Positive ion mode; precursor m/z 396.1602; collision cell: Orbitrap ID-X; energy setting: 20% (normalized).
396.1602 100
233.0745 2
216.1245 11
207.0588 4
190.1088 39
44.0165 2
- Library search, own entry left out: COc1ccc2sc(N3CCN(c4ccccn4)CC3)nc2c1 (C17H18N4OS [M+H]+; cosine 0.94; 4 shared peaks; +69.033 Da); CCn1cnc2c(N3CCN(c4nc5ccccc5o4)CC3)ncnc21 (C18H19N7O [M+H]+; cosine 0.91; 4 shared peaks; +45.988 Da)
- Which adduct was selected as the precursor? [M+H]+
- Elemental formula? C19H21N7OS
- Any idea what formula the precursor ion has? C19H22N7OS+
- SMILES: COc1cccc2sc(N3CCN(c4nc(C)nc5c4cnn5C)CC3)nc12
